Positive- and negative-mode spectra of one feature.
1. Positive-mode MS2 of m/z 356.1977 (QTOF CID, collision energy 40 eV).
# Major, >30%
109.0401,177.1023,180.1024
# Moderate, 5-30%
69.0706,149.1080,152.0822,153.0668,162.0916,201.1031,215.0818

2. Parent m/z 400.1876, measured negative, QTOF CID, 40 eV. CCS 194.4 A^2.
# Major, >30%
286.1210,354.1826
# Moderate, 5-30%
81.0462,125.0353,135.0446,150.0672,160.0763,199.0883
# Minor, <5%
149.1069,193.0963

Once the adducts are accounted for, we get 355.1904 from 356.1977 as [M+H]+; 355.1894 from 400.1876 as [M+HCOO]-.
Which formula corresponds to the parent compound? C20H25N3O3. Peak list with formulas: from the [M+H]+ precursor, 215.0818 C12H11N2O2+, 201.1031 C12H13N2O+, 180.1024 C10H14NO2+, 177.1023 C10H13N2O+, 109.0401 C5H5N2O+. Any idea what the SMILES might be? Cc1cc(C(=O)N2CCOC(c3cccc(O)c3)C2)nn1C(C)C1CC1.
